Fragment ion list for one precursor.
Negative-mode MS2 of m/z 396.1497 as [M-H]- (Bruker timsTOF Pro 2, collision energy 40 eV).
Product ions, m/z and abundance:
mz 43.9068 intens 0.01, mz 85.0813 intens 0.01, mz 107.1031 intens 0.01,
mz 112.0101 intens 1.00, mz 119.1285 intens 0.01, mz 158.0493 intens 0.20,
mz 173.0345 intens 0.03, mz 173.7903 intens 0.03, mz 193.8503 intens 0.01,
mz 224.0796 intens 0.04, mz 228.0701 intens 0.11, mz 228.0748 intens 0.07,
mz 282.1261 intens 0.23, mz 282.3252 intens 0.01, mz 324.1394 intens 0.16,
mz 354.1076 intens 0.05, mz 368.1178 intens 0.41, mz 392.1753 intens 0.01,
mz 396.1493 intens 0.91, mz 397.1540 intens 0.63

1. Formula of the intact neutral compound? C20H23N5O2S
2. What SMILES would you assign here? Cc1csc(NC2CCN(C(=O)c3ccc4c(c3)[nH]c(=O)n4C3CC3)CC2)n1
